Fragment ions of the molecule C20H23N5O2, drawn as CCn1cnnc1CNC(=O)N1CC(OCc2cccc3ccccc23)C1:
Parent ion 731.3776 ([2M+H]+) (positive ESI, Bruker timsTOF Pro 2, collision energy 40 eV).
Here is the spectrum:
mass	Relative intensity	assignment
141.070	127	C11H9+
153.077	595	C6H9N4O+
155.086	72	C12H11+
167.086	138	C13H11+
179.087	31	C14H11+
196.113	163	C14H14N+
197.096	41	C14H13O+
214.123	999	C14H16NO+
366.194	562	C20H24N5O2+
Ion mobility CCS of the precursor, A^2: 255.4
